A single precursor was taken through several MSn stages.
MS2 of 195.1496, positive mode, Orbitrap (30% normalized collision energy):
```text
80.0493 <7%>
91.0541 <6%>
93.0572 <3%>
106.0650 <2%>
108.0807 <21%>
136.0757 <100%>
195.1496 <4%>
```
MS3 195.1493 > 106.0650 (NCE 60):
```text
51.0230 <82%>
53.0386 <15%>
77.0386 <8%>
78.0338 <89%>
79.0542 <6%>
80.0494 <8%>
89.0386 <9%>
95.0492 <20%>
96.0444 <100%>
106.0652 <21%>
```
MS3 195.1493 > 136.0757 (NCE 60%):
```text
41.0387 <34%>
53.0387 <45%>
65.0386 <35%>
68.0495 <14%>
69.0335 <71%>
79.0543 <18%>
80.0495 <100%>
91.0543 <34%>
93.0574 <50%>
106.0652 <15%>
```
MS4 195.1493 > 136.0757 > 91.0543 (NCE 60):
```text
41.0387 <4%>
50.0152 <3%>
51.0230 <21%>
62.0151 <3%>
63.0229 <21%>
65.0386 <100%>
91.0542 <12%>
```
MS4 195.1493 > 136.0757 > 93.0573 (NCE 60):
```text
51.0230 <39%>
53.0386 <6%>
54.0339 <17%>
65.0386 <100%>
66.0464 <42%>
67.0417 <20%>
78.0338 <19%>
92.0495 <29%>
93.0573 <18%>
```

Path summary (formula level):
C11H19N2O+ -(C4H11NO)-> C7H8N+
C11H19N2O+ -(C3H9N)-> C8H10NO+ -(CH3NO)-> C7H7+
C11H19N2O+ -(C3H9N)-> C8H10NO+ -(C2H3O)-> C6H7N+
Which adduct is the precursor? [M]+
MolecularFormula: C11H19N2O+
Report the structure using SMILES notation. C[N+](C)(C)CC#CCN1CCCC1=O
Name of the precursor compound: Oxotremorine M
